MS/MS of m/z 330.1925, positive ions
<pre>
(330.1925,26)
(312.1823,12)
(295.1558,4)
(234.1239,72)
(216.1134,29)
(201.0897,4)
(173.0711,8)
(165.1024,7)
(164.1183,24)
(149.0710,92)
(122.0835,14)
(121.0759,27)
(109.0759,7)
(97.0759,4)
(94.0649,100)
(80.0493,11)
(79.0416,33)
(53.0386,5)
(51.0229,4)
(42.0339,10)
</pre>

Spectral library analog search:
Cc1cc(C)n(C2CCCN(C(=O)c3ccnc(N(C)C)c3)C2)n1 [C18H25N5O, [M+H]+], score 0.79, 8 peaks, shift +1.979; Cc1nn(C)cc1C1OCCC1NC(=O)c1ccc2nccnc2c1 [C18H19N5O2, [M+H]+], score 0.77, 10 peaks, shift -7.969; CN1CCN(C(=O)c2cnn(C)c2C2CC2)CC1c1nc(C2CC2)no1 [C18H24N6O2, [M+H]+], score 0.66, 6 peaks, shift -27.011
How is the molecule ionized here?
[M+H]+
Possible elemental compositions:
C17H23N5O2 (+0.1 ppm), C14H27ClF3N3 (+2.0 ppm), C9H27N7O4S (+2.1 ppm), C14H24FN5O3 (-3.3 ppm); 14 CHNOPSFCl formulas within 5 ppm
Proposed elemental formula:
C17H23N5O2
Precursor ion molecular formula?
C17H24N5O2+
Functional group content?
amide; pyridine; pyrazole
Output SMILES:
Cc1c(C2OCCC2NC(=O)c2ccnc(N(C)C)c2)cnn1C
MS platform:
Orbitrap ID-X, MSn scans merged into one pseudo-MS2
CE:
merged NCE 20/30/40/60
